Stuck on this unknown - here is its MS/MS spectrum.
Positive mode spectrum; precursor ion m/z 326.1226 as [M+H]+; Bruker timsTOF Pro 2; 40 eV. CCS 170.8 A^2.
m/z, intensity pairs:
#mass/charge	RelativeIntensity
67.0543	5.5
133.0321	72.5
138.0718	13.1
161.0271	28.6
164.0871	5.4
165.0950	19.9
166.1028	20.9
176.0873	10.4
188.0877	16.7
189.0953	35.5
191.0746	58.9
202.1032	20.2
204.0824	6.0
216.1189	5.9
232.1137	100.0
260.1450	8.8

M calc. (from [M+H]+): 326.1226 - 1.0073 = 325.1153 Da
Elemental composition C16H20FNO3S (+1.6 ppm, RDBE 7), picked from 49 formulas within 10 ppm.
Subformula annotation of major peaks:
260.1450 C16H19FNO+, loss of H2O2S
232.1137 C14H15FNO+, loss of C2H6O2S
202.1032 C13H13FN+, loss of C3H8O3S
188.0877 C12H11FN+, loss of C4H10O3S
176.0873 C11H11FN+, loss of C5H10O3S
166.1028 C10H13FN+, loss of C6H8O3S
161.0271 C6H9O3S+, loss of C10H12FN
138.0718 C8H9FN+, loss of C8H12O3S
133.0321 C5H9O2S+, loss of C11H12FNO
Identified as Cc1ccc(F)c2c1N(C(=O)CC1CCS(=O)(=O)C1)CCC2 (molecular formula C16H20FNO3S).
